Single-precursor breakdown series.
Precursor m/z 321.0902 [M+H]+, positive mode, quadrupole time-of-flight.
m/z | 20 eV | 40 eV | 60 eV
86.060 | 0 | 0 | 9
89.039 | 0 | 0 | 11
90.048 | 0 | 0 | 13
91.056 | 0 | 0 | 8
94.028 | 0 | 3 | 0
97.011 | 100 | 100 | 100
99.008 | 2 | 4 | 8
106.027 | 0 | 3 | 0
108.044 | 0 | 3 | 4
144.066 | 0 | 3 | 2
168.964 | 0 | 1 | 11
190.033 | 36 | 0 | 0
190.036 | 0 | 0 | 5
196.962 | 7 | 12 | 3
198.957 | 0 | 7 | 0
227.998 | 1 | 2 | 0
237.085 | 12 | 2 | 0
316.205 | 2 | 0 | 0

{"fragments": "237.085 C11H13N2O4+; 190.033 C10H8NOS+; 97.011 C5H5S+", "formula": "C15H16N2O4S", "smiles": "O=C(O)C1CN(C(=O)c2cccn2Cc2cccs2)CCO1"}
